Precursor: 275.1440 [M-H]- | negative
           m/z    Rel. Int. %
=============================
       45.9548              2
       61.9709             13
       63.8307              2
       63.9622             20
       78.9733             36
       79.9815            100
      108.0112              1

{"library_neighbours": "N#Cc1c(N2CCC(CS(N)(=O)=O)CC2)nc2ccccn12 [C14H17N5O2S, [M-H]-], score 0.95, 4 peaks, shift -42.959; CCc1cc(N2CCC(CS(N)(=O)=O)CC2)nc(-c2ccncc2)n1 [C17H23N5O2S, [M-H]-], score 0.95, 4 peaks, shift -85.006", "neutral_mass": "276.1508", "candidate_formulas": "C12H21F5O (+0.1 ppm), C12H22ClFN4 (-1.5 ppm), C12H24N2O3S (+1.9 ppm), C14H25ClO3 (+7.4 ppm); 14 CHNOPSFCl formulas within 10 ppm", "formula": "C12H24N2O3S", "groups": "amide; sulfonamide", "smiles": "CCC1CCC(C(=O)NCC(C)S(N)(=O)=O)CC1", "instrument": "Bruker timsTOF Pro 2", "collision_energy": "60 eV"}
